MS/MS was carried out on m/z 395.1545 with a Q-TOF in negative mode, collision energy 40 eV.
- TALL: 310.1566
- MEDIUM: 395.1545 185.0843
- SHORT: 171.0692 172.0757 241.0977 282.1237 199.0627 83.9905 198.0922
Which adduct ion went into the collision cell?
[M-H]-
Molecule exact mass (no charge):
396.1620
Assign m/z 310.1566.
C18H20N3O2-
So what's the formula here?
C21H24N4O2S
Best-matching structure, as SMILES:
Cc1cc(C)c2ncc(C(=O)N3CCN(C(C)c4nccs4)CC3)c(O)c2c1
